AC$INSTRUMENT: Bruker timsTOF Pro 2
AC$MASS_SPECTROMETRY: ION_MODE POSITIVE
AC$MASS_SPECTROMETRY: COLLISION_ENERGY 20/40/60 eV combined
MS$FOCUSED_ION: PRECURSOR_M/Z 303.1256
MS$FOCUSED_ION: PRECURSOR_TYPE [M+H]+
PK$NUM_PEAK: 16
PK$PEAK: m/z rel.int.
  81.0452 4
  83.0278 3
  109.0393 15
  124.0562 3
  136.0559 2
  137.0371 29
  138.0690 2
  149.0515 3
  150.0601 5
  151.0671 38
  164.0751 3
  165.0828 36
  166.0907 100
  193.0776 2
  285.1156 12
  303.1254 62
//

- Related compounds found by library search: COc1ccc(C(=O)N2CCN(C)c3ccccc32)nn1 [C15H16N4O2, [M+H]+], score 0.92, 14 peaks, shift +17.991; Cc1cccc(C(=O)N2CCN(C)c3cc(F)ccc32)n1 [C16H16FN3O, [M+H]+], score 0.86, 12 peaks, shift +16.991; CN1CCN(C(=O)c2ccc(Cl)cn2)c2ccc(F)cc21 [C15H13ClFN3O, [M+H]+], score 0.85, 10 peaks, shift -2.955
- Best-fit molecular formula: C15H15FN4O2
- Main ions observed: 166.0907 C9H11FN2+, 165.0828 C9H10FN2+, 151.0671 C8H8FN2+
- Structure, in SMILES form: COc1ccc(C(=O)N2CCN(C)c3ccc(F)cc32)nn1
